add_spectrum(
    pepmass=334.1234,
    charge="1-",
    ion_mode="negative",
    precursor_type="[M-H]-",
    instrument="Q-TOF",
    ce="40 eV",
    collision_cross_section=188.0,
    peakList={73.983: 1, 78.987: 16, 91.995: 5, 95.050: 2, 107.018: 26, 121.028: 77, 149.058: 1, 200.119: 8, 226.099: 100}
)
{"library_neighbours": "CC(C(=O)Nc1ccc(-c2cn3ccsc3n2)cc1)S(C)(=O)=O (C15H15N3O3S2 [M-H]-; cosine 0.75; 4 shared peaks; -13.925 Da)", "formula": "C16H21N3O3S", "precursor_ion": "C16H20N3O3S-", "fragments": "226.099 C13H12N3O-, 200.119 C12H14N3-, 107.018 C3H7O2S-, 78.987 CH3O2S-", "smiles": "S(C)(=O)(=O)C(C)C(=O)Nc1cc(CCc2ccccc2C)n[nH]1"}
